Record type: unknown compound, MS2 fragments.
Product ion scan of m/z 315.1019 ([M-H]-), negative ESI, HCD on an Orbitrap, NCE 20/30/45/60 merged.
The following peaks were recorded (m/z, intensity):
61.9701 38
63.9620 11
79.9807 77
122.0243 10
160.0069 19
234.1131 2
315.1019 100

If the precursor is [M-H]-, then M = 315.1019 + 1.0073 = 316.1092 Da.
Candidates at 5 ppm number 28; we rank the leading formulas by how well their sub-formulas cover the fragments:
C13H20N2O5S -0.4 ppm, 100%
C11H22F2N2O2S2 +0.3 ppm, 94%
C8H21ClN6O3S +2.3 ppm, 94%
C10H21FN2O6S -4.0 ppm, 94%
C14H16N6OS -4.6 ppm, 24%
Result: C13H20N2O5S explains the most MS/MS signal at -0.4 ppm, RDBE 5.
Annotated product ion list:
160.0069 C5H6NO3S-, loss of C8H13NO2
122.0243 C6H4NO2-, loss of C7H15NO3S
79.9807 H2NO2S-, loss of C13H17NO3
63.9620 O2S-, loss of C13H19N2O3
61.9701 NOS-, loss of C13H19NO4
Bond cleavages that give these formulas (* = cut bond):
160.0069 *c1cc(S(N)(=O)=O)c(C)o1
122.0243 *NC(=O)c1cc(*)c(C)o1
79.9807 *S(N)(=O)=O
Record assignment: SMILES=CCC1(NC(=O)c2cc(S(N)(=O)=O)c(C)o2)CCOCC1; formula=C13H20N2O5S
